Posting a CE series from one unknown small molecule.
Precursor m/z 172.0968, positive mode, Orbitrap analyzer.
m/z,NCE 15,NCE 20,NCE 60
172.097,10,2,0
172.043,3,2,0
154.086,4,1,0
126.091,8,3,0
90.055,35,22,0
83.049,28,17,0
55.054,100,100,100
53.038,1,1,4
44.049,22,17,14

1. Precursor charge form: [M+H]+
2. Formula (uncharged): C8H13NO3
3. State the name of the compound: 2-(cyclobutylformamido)propanoic acid
4. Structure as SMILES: C1CCC1C(=O)NC(C)C(=O)O
